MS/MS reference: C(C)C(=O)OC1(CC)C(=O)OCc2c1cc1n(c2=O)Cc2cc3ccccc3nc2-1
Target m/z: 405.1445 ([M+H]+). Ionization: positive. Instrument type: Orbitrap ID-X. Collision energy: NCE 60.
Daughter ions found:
- 219.0920;10
- 242.0963;11
- 246.0790;32
- 247.0869;12
- 247.1235;10
- 248.0946;53
- 249.1017;9
- 257.1075;12
- 259.1233;17
- 271.0877;10
- 272.0946;17
- 273.1026;31
- 275.1184;32
- 285.1028;40
- 287.1187;17
- 288.0910;9
- 303.1135;31
- 305.1288;30
- 317.0924;100
- 331.1077;14
